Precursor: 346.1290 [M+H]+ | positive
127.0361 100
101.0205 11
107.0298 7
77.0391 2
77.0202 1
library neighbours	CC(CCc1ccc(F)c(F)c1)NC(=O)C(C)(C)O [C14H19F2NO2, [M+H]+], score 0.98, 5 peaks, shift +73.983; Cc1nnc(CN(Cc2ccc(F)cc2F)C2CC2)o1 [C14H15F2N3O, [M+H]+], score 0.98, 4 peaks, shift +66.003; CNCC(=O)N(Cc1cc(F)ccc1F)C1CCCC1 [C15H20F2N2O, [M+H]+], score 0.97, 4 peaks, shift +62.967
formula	C16H21F2NO3S
fragments	127.0361 C7H5F2+
smiles	O=S1(=O)CCC(N(Cc2cccc(F)c2F)CC2CCCO2)C1
instrument	Bruker timsTOF Pro 2
collision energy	60 eV
ccs	172.9
